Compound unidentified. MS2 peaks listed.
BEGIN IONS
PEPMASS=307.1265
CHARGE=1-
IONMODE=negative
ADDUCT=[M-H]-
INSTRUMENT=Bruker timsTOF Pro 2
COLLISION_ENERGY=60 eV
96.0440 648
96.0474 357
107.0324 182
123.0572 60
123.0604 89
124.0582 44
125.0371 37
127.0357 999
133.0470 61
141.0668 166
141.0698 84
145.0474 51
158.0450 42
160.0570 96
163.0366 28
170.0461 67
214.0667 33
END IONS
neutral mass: 308.1336
fragments: 160.0570 C10H7FN-; 141.0668 C6H9N2O2-; 127.0357 C7H5F2-; 123.0604 C8H8F-; 96.0440 C5H6NO-
formula: C16H18F2N2O2
groups: amide; lactam; benzene ring; aryl fluoride
smiles: O=C1CCCC(C(=O)NC2CCCc3c(F)cc(F)cc32)N1
